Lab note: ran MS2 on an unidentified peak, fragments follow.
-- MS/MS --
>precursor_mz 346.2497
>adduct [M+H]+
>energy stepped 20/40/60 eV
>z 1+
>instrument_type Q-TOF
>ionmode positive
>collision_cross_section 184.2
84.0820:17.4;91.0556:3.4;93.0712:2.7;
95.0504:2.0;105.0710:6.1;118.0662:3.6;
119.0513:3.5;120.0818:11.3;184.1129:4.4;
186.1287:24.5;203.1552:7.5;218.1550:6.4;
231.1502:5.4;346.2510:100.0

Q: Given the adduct [M+H]+, what is the neutral mass? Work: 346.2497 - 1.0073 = 345.2424 Da.
10 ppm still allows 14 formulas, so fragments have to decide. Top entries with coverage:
C20H31N3O2 +2.3 ppm, 96%
C13H28FN9O +6.8 ppm, 56%
C25H31N -9.3 ppm, 75%
Unlike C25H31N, C20H31N3O2 can explain m/z 203.1552, namely as C13H19N2+.
Result: C20H31N3O2 explains the most MS/MS signal at +2.3 ppm, RDBE 7.
Product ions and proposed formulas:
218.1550 C14H20NO+, loss of C6H12N2O
203.1552 C13H19N2+, loss of C7H13NO2
186.1287 C13H16N+, loss of C7H16N2O2
120.0818 C8H10N+, loss of C12H22N2O2
84.0820 C5H10N+, loss of C15H22N2O2
Our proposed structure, c1ccc(CNC(=O)C2(N)CCCC2)c(CN2CC(C)OC(C)C2)c1, matches the formula C20H31N3O2.
Alternative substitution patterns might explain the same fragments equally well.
